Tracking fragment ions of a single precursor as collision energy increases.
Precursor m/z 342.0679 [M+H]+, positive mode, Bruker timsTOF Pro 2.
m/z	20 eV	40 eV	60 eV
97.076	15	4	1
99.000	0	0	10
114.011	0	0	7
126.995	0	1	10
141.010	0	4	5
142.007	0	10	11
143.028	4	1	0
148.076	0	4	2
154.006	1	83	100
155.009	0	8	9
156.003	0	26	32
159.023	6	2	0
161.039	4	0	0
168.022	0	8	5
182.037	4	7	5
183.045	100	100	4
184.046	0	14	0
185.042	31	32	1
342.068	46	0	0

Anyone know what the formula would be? C14H16ClN3O3S. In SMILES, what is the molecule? Cc1nc(S(=O)(=O)N2CC(C)Oc3c(Cl)cccc32)cn1C.
